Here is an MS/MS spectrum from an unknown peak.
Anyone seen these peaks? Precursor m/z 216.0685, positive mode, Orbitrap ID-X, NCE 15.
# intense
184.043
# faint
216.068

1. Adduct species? [M+H]+
2. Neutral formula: C9H13NO3S
3. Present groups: carboxylic acid; methoxy; thiazole
4. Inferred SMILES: COC(C)(C)c1nc(C)c(C(=O)O)s1
5. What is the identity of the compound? 2-(2-methoxypropan-2-yl)-4-methyl-1,3-thiazole-5-carboxylic acid
